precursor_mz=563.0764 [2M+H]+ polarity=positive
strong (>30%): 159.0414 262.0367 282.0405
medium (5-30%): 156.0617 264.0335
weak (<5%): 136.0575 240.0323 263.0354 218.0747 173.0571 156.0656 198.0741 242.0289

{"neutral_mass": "281.0333", "formula": "C10H10F3NO3S", "fragments": "159.0414 C8H6F3+", "smiles": "NC(=O)CS(=O)(=O)Cc1cccc(C(F)(F)F)c1", "instrument": "Bruker timsTOF Pro 2", "collision_energy": "stepped 20/40/60 eV", "ccs": "211.8"}
